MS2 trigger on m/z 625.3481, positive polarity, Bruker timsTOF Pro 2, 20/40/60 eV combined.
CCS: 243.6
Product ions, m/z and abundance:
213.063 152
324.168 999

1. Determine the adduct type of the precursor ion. [2M+Na]+
2. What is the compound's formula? C17H23N3O2
3. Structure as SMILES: C(=O)(NCc1cccc(NC(C)=O)c1)N1CCC(C=C)CC1
4. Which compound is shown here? N-[(3-acetamidophenyl)methyl]-4-ethenylpiperidine-1-carboxamide
